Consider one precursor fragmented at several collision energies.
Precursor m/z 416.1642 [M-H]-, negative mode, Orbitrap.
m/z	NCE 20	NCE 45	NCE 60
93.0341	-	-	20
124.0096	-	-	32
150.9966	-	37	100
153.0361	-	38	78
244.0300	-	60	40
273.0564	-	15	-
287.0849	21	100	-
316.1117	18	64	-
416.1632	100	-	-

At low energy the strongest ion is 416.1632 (C21H26N3O4S-), but at high energy 150.9966 (C6H3N2OS-) outgrows it.
Q: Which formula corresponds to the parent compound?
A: C21H27N3O4S
Q: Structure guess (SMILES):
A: CC(C)Oc1ccc(C(=O)Nc2nc3c(s2)CN(C(=O)OC(C)(C)C)CC3)cc1
Q: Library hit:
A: autogramin-2
